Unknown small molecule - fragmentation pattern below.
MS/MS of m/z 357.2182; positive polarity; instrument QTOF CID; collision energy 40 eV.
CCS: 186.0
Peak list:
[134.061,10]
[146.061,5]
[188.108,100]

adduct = [M+H]+
formula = C21H28N2O3
smiles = CC(C)C(C(=O)N1CCC(O)C12CCCC2)N1Cc2ccccc2C1=O
